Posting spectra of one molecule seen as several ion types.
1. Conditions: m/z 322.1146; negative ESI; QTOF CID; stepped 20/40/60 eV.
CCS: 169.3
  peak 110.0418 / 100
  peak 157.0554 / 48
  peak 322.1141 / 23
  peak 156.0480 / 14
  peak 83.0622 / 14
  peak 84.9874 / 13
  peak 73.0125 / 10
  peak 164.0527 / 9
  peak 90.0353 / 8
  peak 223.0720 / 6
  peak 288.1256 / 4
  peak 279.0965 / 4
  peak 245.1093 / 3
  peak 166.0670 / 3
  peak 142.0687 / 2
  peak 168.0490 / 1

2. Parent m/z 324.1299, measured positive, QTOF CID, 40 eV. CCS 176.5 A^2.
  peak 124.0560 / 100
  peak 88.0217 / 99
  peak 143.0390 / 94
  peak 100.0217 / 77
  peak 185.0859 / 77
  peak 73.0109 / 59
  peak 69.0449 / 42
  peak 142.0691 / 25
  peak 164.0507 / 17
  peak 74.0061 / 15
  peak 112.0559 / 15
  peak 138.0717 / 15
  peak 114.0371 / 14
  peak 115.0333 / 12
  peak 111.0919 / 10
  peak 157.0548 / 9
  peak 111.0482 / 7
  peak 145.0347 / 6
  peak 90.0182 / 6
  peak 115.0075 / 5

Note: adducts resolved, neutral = 323.1219 from 322.1146 as [M-H]-; 323.1226 from 324.1299 as [M+H]+.
- Formula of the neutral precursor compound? C14H18FN5OS
- Exercise: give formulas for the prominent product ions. from the [M+H]+ precursor, 185.0859 C7H13N4S+, 143.0390 C4H7N4S+, 124.0560 C7H7FN+, 100.0217 C4H6NS+, 88.0217 C3H6NS+
- Putative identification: N-(3-fluorophenyl)-2-{[(1-propyl-1H-1,2,3,4-tetrazol-5-yl)methyl]sulfanyl}propanamide
- Write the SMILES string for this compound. c1ccc(F)cc1NC(=O)C(C)SCc1nnnn1CCC
